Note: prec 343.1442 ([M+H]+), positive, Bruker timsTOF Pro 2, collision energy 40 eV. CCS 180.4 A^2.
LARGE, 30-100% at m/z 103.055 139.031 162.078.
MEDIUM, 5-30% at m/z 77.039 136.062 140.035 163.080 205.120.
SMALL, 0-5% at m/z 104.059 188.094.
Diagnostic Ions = 136.062 = protonated adenine; 77.039 = phenyl
Formula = C17H19ClN6
Smiles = CC(c1ccccc1Cl)N1CCN(c2ncnc3nc[nH]c23)CC1
